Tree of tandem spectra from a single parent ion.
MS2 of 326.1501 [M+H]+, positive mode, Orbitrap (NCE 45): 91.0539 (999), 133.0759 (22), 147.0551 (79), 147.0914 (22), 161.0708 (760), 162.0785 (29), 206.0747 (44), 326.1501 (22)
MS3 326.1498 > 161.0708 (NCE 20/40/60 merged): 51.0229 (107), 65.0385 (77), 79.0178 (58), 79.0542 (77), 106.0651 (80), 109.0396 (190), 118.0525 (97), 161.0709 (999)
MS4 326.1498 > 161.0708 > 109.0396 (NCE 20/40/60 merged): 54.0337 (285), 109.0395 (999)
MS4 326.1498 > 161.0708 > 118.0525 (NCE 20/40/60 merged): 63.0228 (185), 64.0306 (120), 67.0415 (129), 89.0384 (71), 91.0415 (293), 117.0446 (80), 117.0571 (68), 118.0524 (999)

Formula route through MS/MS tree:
C18H20N3O3+ -(C9H11NO2)-> C9H9N2O+ -(C4H4)-> C5H5N2O+
C18H20N3O3+ -(C9H11NO2)-> C9H9N2O+ -(C2H3O)-> C7H6N2+
State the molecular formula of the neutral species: C18H19N3O3. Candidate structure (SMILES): Cn1nccc1-c1ccc(CNC(=O)COCc2ccccc2)o1.
